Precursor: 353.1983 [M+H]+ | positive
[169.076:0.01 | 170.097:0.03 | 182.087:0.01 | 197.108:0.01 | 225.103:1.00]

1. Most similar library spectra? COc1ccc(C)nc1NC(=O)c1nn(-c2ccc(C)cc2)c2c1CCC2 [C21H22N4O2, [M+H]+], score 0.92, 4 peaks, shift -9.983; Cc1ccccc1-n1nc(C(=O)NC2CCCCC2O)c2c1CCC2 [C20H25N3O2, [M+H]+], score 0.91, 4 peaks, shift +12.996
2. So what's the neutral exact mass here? 352.1899
3. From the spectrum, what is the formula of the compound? C20H24N4O2
4. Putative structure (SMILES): Cc1ccccc1-n1nc(C(=O)N2CCC(C(N)=O)CC2)c2c1CCC2
5. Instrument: Bruker timsTOF Pro 2
6. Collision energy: 40 eV
7. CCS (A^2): 186.0
